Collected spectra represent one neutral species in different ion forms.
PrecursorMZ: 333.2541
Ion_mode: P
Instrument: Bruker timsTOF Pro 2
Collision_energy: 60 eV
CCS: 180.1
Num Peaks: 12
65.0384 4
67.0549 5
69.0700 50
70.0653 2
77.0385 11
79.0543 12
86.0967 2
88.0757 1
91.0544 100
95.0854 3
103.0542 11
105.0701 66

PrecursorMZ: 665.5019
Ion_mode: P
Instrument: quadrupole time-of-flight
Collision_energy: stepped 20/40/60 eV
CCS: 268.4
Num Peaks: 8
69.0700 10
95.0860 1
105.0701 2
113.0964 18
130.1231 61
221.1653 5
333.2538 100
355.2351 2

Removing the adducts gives 332.2468 from 333.2541 as [M+H]+, 332.2473 from 665.5019 as [2M+H]+.
Formula	C20H32N2O2
Fragments	from the [2M+H]+ precursor, 333.2538 C20H33N2O2+; 221.1653 C13H21N2O+; 130.1231 C7H16NO+; 113.0964 C7H13O+; 69.0700 C5H9+
Smiles	O=C(NC1CC(C)OC(C)C1)NC(Cc1ccccc1)C(C)(C)C
Name	1-(3,3-dimethyl-1-phenylbutan-2-yl)-3-(2,6-dimethyloxan-4-yl)urea
